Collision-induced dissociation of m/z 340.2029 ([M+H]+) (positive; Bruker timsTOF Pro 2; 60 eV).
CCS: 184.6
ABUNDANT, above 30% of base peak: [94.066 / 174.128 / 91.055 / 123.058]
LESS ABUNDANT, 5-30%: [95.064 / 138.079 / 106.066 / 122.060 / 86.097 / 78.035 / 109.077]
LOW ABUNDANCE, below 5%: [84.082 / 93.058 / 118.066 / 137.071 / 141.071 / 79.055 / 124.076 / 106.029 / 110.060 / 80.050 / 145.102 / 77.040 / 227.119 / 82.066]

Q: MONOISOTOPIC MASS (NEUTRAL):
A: 339.1947
Q: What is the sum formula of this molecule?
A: C20H25N3O2
Q: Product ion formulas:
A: 174.128 C12H16N+; 138.079 C7H10N2O+; 106.066 C7H8N+; 94.066 C6H8N+; 91.055 C7H7+
Q: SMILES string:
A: Cn1ccc(CNC(C(=O)N2CCCCC2)c2ccccc2)cc1=O
